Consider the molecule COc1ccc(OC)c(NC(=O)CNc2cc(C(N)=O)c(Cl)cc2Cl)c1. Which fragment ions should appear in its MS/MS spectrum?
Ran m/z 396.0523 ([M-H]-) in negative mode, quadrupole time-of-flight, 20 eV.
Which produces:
peak_list = [(396.0523, 100), (353.0473, 74), (242.9734, 49), (199.9672, 24), (164.0345, 2), (152.0710, 2)]
CCS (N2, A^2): 188.7
